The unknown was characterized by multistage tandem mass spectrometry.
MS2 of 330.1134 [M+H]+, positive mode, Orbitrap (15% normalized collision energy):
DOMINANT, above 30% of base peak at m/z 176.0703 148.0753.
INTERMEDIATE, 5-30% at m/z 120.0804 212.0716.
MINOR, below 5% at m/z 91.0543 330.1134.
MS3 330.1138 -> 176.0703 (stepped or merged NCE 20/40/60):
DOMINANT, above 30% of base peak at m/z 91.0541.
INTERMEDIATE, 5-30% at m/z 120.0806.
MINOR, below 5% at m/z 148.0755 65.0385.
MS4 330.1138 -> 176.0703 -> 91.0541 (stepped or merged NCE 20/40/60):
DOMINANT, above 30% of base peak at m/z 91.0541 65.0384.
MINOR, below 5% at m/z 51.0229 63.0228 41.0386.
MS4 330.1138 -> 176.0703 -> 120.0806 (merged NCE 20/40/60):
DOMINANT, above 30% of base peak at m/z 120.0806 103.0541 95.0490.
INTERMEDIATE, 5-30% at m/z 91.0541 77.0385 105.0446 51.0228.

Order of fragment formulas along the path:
C18H17FNO4+ -(C8H7FO2)-> C10H10NO2+ -(C3H3NO2)-> C7H7+
C18H17FNO4+ -(C8H7FO2)-> C10H10NO2+ -(C2O2)-> C8H10N+
FORMULA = C18H16FNO4
SMILES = O=C(Cc1ccccc1)NCC(=O)OCC(=O)c1ccc(F)cc1
